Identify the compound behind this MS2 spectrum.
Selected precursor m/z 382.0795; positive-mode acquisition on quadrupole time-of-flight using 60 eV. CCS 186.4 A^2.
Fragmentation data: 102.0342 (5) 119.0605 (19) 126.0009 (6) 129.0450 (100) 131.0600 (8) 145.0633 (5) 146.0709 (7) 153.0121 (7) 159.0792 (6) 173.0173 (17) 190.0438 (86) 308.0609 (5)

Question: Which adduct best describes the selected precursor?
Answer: [M+H]+
Question: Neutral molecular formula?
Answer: C18H15N5OS2
Question: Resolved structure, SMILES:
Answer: C=CCn1c(SCc2nc(N)c3ccccc3n2)nc2ccsc2c1=O
